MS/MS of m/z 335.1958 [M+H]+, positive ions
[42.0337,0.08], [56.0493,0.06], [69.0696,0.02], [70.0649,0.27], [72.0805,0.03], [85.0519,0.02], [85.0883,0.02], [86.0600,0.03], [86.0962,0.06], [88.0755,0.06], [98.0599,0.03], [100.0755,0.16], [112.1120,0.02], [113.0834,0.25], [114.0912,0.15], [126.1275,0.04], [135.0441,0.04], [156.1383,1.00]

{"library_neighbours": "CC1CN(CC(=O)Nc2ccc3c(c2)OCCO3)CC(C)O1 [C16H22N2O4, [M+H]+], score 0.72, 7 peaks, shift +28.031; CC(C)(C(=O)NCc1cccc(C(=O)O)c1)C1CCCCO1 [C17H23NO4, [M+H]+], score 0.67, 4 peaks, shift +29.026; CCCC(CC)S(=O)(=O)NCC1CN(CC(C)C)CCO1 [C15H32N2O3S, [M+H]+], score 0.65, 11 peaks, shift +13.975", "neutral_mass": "334.1893", "formula": "C18H26N2O4", "smiles": "CC(C)C1CN(C(C)C(=O)NCc2ccc(C(=O)O)cc2)CCO1", "instrument": "Orbitrap ID-X", "collision_energy": "60% (normalized)"}
